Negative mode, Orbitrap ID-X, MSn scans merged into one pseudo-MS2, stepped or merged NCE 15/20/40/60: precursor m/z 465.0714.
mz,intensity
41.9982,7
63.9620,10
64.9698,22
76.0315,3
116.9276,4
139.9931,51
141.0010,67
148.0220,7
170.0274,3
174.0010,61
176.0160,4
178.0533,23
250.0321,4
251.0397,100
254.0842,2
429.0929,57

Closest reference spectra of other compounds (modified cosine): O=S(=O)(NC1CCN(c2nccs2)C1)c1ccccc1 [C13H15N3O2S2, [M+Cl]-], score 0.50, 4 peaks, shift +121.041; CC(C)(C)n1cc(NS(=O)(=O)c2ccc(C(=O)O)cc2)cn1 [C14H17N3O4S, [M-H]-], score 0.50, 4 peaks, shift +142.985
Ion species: [M+Cl]-
What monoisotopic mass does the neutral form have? 430.1021
Formula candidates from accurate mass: C21H22N2O4S2 (-0.2 ppm), C19H24FO6PS (+1.1 ppm), C20H20FN4O2PS (-2.0 ppm), C21H25ClF2OS2 (+3.9 ppm); 148 CHNOPSFCl formulas within 5 ppm
Best-fit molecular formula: C21H22N2O4S2
Major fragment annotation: 429.0929 C21H21N2O4S2-; 148.0220 C8H6NS-; 141.0010 C6H5O2S-; 76.0315 C6H4-; 64.9698 HO2S-; 63.9620 O2S-; 41.9982 CNO-
Count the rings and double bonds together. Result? 12
Identify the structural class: Benzenoids > Benzene and substituted derivatives > Benzenesulfonamides
Assigned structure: N(C(=O)c1ccc(S(=O)(=O)N(C)CC2CCCO2)cc1)c1ccc2sccc2c1
